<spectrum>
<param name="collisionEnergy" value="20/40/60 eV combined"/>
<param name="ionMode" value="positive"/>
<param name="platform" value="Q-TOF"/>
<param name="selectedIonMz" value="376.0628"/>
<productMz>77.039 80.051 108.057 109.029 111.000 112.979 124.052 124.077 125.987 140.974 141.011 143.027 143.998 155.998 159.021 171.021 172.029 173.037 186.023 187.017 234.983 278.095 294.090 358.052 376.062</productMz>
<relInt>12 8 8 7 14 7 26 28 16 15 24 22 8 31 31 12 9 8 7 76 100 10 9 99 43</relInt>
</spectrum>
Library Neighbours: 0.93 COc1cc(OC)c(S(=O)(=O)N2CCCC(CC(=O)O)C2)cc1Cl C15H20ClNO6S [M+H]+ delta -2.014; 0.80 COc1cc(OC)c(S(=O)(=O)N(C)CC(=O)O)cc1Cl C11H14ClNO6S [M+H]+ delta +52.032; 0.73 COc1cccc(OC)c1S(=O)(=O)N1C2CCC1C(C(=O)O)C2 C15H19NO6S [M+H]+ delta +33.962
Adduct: [M+H]+
Candidate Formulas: C15H18ClNO6S (+3.2 ppm), C12H18N5O3PS2 (-8.9 ppm), C17H13NO9 (-9.4 ppm); 158 CHNOPSFCl formulas within 10 ppm
Formula: C15H18ClNO6S
Precursor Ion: C15H19ClNO6S+
Smiles: O(C)c1cc(OC)c(S(=O)(=O)N2C3CCC2C(C(=O)O)C3)cc1Cl
Name: 7-(5-chloro-2,4-dimethoxybenzenesulfonyl)-7-azabicyclo[2.2.1]heptane-2-carboxylic acid
